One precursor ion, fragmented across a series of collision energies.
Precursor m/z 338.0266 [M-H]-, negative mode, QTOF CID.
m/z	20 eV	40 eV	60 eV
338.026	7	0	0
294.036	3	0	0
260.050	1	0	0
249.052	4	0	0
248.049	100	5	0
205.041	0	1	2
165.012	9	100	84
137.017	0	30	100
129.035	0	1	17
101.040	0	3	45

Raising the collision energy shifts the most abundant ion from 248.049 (C13H11ClNO2-) to 137.017 (C8H6Cl-).
1. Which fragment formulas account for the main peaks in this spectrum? 248.049 C13H11ClNO2-, 165.012 C9H6ClO-, 137.017 C8H6Cl-, 129.035 C9H5O-, 101.040 C8H5-
2. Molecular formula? C15H14ClNO4S
3. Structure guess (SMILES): Cc1c(C(=O)NC2(C(=O)O)CCSC2)oc2ccc(Cl)cc12
